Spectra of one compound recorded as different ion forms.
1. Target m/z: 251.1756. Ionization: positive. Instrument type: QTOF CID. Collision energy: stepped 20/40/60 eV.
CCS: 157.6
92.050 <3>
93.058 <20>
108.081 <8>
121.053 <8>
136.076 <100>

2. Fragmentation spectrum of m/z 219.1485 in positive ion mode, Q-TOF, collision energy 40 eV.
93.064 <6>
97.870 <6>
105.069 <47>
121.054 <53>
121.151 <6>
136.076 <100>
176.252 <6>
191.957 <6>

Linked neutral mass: 250.1683 from 251.1756 as [M+H]+, 250.1674 from 219.1485 as [M+H-CH3OH]+
formula	C14H22N2O2
fragments	from the [M+H-CH3OH]+ precursor, 136.076 C8H10NO+, 121.054 C7H7NO+
smiles	CCc1c(C(=O)NC2CCC2COC)ccn1C
